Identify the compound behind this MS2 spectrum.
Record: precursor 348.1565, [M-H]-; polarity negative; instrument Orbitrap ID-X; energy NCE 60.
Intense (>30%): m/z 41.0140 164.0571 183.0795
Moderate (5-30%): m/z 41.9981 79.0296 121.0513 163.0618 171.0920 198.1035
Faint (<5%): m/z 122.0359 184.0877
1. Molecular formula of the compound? C18H19N7O
2. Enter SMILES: Cc1ccc(C)c(-n2ncc(Nc3nc4c(cnn4C)c(=O)[nH]3)c2C)c1
